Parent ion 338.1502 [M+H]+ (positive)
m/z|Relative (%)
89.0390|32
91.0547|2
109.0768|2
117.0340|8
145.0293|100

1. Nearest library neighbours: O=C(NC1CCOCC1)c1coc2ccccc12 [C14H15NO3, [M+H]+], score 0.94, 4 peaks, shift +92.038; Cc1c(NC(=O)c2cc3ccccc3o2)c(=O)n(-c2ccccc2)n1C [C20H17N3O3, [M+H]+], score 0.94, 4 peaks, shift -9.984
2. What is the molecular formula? C19H19N3O3
3. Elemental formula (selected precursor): C19H20N3O3+
4. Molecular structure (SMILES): O=C(NC1(c2noc(C3CC3)n2)CCCC1)c1coc2ccccc12
5. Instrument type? Bruker timsTOF Pro 2
6. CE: 60 eV
7. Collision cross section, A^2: 180.3
